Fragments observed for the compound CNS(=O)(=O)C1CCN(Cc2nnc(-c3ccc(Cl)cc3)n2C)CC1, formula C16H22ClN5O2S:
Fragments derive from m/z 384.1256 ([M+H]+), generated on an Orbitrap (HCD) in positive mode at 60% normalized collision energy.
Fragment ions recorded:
**tall [>30%]** 44.049
**medium [5-30%]** 97.088	191.085	194.048	96.080	84.080	55.041
**short [<5%]** 148.043	82.065	152.026	98.096	69.057
